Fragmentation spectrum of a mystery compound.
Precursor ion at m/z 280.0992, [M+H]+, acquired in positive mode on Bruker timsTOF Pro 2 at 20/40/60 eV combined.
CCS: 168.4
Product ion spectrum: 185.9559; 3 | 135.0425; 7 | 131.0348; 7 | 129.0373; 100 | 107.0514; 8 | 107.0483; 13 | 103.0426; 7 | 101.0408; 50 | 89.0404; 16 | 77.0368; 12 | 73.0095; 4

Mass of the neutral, [M+H]+ basis: 280.0992 - 1.0073 = 279.0919 Da
Formula: C14H17NO3S, -3.6 ppm, RDBE 7 (one of 26 candidates at 10 ppm).
Top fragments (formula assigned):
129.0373 C6H9OS+, loss of C8H9NO2
107.0483 C7H7O+, loss of C7H11NO2S
101.0408 C5H9S+, loss of C9H9NO3
89.0404 C4H9S+, loss of C10H9NO3
77.0368 C6H5+, loss of C8H13NO3S; phenyl
Fragment-to-structure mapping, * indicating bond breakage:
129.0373 *C(=O)C1CCSCC1
107.0483 *C(=O)c1ccc(*)cc1
101.0408 *C1CCSCC1
89.0404 *CCSCC*
ID: O=C(O)c1ccc(CNC(=O)C2CCSCC2)cc1  FORMULA: C14H17NO3S
